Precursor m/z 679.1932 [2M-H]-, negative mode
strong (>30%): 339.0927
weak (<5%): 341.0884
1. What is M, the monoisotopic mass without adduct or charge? 340.1005
2. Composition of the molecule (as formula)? C14H17FN4O3S
3. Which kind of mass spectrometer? Bruker timsTOF Pro 2
4. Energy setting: 20 eV
5. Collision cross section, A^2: 246.7
